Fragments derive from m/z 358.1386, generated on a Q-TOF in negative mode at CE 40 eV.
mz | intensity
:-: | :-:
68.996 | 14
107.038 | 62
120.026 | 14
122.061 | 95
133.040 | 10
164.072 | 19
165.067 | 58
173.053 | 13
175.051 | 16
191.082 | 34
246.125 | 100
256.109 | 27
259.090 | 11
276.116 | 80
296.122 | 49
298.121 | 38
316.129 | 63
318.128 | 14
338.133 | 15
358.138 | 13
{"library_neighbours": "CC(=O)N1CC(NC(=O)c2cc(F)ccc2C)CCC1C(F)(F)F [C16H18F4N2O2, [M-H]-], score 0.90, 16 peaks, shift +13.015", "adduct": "[M-H]-", "candidate_formulas": "C16H20F3N3O3 (+0.6 ppm), C17H24F2NO3P (-0.9 ppm), C18H21N3O5 (-6.2 ppm); 71 CHNOPSFCl formulas within 10 ppm", "formula": "C16H20F3N3O3", "precursor_ion": "C16H19F3N3O3-", "neutral_losses": "C2H2O (ketene) to 316.129", "smiles": "C1(C(F)(F)F)CCC(NC(=O)c2cc(C)nc(OC)c2)CN1C(C)=O"}
